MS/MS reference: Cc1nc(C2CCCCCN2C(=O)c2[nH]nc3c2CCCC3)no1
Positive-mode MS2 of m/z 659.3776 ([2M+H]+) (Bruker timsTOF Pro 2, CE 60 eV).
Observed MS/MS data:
≤ 5 %: [270.172 [C15H20N5+]]
5–30 %: [182.130 [C9H16N3O+],271.156,330.193 [C17H24N5O2+]]
> 30 %: [98.097 [C6H12N+],149.072 [C8H9N2O+],246.161 [C14H20N3O+]]
Collision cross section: 254.8
